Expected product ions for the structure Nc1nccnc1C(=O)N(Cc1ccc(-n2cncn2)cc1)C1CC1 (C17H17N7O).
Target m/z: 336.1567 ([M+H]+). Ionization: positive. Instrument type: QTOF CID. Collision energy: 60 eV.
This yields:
- [77.0396,27] C6H5+
- [78.0348,6] C5H4N+
- [89.0395,3] C7H5+
- [90.0468,7] C7H6+
- [94.0409,5] C4H4N3+
- [104.0500,62]
- [119.0607,2]
- [131.0611,100]
- [158.0725,4] C9H8N3+
- [159.0797,14] C11H11O+
CCS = 190.8
